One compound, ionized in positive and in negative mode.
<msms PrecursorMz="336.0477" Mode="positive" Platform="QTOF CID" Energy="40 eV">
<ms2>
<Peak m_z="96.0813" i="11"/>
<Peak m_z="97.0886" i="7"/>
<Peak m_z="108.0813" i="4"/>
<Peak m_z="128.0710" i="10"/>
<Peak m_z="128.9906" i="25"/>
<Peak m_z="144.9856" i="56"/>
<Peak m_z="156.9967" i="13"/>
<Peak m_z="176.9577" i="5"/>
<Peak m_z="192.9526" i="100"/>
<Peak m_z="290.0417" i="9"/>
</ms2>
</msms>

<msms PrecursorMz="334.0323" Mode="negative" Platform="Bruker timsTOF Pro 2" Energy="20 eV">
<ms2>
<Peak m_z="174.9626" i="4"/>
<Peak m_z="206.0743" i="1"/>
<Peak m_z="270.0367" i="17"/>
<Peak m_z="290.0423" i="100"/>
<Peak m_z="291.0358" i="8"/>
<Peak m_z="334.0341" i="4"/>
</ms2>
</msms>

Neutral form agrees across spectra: 335.0404 from 336.0477 as [M+H]+, 335.0396 from 334.0323 as [M-H]-.
What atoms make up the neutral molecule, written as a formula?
C13H15ClFNO4S
Can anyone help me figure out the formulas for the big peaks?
from the [M+H]+ precursor, 290.0417 C12H14ClFNO2S+, 192.9526 C6H3ClFO2S+, 128.9906 C6H3ClF+, 128.0710 C6H10NO2+, 96.0813 C6H10N+
Putative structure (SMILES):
CC1C(C(=O)O)CCCN1S(=O)(=O)c1ccc(Cl)cc1F
